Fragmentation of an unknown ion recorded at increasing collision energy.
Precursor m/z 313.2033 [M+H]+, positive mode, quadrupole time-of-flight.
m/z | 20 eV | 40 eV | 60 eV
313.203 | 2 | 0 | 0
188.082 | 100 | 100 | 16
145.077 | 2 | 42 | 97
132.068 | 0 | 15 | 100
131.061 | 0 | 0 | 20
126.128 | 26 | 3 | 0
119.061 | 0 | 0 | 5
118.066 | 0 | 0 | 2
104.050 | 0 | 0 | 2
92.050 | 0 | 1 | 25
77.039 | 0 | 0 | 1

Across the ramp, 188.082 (C10H10N3O+) is the base peak at the low end and 132.068 (C8H8N2+) at the high end.
Q: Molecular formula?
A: C18H24N4O
Q: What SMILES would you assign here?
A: N(CC1CC1)(CC1CC1)C(=O)NCCc1nc2ccccc2[nH]1
